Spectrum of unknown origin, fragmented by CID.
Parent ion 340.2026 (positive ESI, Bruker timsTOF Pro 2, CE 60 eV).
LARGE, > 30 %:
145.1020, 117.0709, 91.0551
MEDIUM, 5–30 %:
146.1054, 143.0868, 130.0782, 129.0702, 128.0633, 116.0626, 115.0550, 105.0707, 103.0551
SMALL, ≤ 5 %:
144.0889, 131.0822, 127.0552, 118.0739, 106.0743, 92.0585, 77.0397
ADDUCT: [M+H]+
NEUTRAL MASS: 339.1947
PRECURSOR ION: C20H26N3O2+
FRAGMENTS: 145.1020 C11H13+, 130.0782 C10H10+, 117.0709 C9H9+, 105.0707 C8H9+, 91.0551 C7H7+
FORMULA: C20H25N3O2
SMILES: Cc1noc(C2CCN(C(=O)C3(C)CCCc4ccccc43)CC2)n1
